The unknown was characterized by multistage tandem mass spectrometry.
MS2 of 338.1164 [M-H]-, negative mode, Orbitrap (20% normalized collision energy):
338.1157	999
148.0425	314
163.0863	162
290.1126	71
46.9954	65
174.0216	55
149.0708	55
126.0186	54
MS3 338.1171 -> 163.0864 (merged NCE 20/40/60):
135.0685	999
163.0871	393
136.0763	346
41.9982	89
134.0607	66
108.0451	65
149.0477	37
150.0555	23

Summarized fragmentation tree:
C15H20N3O4S- -(C6H9NO3S)-> C9H11N2O-
- Anyone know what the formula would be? C15H21N3O4S
- Structure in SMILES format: C(C(=O)NC(CCSC)C(=O)O)n1nc2c(cc1=O)CCCC2
